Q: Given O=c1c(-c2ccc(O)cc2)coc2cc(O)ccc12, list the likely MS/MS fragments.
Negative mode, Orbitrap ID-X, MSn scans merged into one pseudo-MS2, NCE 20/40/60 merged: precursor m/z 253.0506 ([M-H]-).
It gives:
+++ >30%: [253.0497]
++ 5-30%: [41.0030, 91.0184, 132.0212, 133.0290, 167.0497, 195.0444, 208.0521, 223.0392, 224.0470]
+ <5%: [104.0265, 135.0081, 180.0574, 196.0521, 209.0600]
